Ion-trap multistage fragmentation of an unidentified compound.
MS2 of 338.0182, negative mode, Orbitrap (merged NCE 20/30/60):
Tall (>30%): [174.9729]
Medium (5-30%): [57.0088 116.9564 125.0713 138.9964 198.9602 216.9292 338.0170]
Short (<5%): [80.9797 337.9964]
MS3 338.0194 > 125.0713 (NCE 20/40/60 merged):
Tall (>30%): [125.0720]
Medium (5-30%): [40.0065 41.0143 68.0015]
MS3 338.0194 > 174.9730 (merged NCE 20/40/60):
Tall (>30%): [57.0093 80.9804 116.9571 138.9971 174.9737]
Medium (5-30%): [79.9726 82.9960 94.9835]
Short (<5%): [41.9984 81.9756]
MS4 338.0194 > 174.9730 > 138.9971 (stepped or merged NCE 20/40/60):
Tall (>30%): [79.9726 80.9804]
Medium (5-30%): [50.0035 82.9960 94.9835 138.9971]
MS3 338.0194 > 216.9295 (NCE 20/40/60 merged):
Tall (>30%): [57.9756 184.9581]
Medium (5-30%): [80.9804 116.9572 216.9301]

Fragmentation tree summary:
C14H13ClN3OS2- -(C9H9NS)-> C5H4ClN2OS- -(ClH)-> C5H3N2OS-
C14H13ClN3OS2- -(C8H11N)-> C6H2ClN2OS2-
Q: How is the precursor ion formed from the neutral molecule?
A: [M-H]-
Q: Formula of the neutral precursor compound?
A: C14H14ClN3OS2
Q: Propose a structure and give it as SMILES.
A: CC(NC(=S)NNC(=O)c1ccc(Cl)s1)c1ccccc1
